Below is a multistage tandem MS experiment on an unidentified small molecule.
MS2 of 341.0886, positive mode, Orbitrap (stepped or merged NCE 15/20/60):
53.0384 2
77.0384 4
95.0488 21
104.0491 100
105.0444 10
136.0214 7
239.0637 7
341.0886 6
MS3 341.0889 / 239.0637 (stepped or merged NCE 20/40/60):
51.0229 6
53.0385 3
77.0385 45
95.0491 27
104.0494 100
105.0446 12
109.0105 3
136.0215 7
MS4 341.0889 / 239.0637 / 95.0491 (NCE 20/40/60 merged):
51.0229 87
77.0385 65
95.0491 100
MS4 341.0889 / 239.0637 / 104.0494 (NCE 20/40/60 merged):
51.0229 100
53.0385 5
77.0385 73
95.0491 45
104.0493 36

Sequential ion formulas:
C17H17N4S2+, minus C3H6N2S gives C14H11N2S+, minus C7H5NS gives C7H6N+
What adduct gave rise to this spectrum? [M+H]+. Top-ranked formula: C17H16N4S2. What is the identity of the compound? 4,5-bis(phenylimino)-1,3-dithiolan-2-one dimethylhydrazone. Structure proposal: CN(C)N=C1SC(=Nc2ccccc2)C(=Nc2ccccc2)S1.
